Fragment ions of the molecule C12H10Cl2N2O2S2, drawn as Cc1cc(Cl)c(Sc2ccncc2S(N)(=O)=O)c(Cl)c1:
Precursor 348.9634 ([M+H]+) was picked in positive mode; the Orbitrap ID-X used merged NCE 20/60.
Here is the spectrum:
{"peaks": {"348.963": [999, "C12H11Cl2N2O2S2+"],"234.014": [772, "C12H9ClNS+"],"233.006": [40, "C12H8ClNS+"],"199.045": [46, "C12H9NS+"],"198.037": [30, "C12H8NS+"],"98.006": [56, "C4H4NS+"],"94.052": 51,"67.041": 38}}
